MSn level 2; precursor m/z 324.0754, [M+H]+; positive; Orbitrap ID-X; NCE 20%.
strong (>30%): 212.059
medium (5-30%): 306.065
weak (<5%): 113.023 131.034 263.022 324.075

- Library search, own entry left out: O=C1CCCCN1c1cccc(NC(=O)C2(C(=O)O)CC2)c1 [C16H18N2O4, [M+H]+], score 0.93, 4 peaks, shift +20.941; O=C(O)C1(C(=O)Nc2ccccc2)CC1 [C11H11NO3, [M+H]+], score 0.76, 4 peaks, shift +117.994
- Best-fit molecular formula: C14H14ClN3O4
- Please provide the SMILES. O=C1NCCN1c1cc(NC(=O)C2(C(=O)O)CC2)ccc1Cl
